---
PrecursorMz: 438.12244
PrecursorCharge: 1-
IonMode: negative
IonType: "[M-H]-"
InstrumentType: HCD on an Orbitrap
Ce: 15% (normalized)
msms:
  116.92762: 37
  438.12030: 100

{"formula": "C23H22ClN3O4", "rdbe": "14"}
